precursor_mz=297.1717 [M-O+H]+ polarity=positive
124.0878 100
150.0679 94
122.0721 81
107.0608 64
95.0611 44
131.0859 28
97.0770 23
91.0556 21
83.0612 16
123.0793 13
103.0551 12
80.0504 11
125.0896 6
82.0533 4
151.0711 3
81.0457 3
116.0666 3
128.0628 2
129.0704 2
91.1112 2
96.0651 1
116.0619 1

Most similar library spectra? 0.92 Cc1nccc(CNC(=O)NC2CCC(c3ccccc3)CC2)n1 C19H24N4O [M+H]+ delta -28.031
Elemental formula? C17H20N4O2
Identify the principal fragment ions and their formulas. 150.0679 C7H8N3O+, 124.0878 C6H10N3+, 122.0721 C6H8N3+, 107.0608 C6H7N2+, 97.0770 C5H9N2+, 95.0611 C5H7N2+, 91.0556 C7H7+, 83.0612 C4H7N2+
Anything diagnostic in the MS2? 91.0556 = benzyl/tropylium
Substructure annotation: amide, benzene ring, pyrazole
Annotated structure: CC(=O)N1Cc2ccccc2CC1C(=O)NCc1cnn(C)c1
Instrument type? Bruker timsTOF Pro 2
Energy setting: 40 eV
CCS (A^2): 170.3
